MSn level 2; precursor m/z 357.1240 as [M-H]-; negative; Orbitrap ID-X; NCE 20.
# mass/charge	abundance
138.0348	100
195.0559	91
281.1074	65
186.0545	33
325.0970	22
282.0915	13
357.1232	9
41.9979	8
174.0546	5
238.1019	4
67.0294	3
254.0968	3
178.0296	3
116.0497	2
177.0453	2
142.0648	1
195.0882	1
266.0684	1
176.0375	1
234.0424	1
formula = C19H19FN2O4
smiles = c1cc(F)ccc1C(=O)NCC(=O)NC(Cc1ccccc1)C(=O)OC
